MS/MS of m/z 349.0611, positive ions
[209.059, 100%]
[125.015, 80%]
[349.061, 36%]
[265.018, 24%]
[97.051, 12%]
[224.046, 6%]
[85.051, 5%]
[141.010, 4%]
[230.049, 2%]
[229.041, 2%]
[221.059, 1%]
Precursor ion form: [M+H]+. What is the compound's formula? C16H14Cl2N4O. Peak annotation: 265.018 C14H11Cl2O+, 224.046 C9H9ClN4O+, 209.059 C9H10ClN4+, 141.010 C7H6ClO+, 125.015 C7H6Cl+, 97.051 C3H5N4+, 85.051 C2H5N4+. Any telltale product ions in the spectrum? 125.015 = chlorobenzyl. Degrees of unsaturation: 11. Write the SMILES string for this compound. Clc1ccc(OCc2ccccc2Cl)c(CNc2ncn[nH]2)c1. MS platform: Orbitrap ID-X. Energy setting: NCE 20%.
